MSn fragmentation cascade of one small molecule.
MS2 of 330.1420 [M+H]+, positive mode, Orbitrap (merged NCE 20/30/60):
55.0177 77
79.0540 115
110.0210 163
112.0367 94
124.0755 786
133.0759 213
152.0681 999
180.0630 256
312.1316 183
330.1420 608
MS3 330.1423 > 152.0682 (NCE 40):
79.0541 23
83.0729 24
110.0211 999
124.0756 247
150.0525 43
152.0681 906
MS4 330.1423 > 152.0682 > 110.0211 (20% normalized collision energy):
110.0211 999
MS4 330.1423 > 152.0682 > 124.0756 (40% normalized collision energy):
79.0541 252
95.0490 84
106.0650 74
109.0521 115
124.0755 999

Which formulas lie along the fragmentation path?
C15H19F3N3O2+ -(C9H10N2O2)-> C6H9F3N+ -(C3H6)-> C3H3F3N+
{"formula": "C15H18F3N3O2", "smiles": "CCc1ccnc(C(=O)NC2CCCN(CC(F)(F)F)C2=O)c1"}
